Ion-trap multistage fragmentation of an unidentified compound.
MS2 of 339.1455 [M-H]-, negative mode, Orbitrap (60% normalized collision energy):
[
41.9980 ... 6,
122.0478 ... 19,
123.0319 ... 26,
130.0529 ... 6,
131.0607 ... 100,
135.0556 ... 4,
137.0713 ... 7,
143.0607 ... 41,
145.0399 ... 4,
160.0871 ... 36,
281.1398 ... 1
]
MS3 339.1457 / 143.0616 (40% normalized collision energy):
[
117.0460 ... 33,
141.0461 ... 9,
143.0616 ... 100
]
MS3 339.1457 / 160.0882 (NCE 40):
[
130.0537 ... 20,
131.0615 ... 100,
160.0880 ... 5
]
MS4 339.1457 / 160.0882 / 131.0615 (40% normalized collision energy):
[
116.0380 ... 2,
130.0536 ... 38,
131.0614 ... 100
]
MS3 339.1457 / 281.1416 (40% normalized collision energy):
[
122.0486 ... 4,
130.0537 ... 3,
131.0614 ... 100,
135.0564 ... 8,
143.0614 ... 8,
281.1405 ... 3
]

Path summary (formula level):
C18H19N4O3-, minus C9H12N2O3 gives C9H7N2-
C18H19N4O3-, minus C9H9NO3 gives C9H10N3-, minus CH3N gives C8H7N2-
C18H19N4O3-, minus C2H2O2 gives C16H17N4O-
formula	C18H20N4O3
smiles	COc1cn(CC(=O)NCCc2nc3ccccc3[nH]2)c(C)cc1=O
name	EiM08-43218
